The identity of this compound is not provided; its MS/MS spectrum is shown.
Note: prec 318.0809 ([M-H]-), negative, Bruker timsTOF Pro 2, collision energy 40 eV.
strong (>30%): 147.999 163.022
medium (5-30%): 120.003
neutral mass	319.0878
precursor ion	C16H16NO4S-
fragments	163.022 C9H7OS-, 147.999 C8H4OS-, 120.003 C7H4S-
formula	C16H17NO4S
rdbe	9
groups	ester; amide; methoxy; benzene ring; thiophene
smiles	COC(=O)CC1(NC(=O)c2cc3ccc(OC)cc3s2)CC1
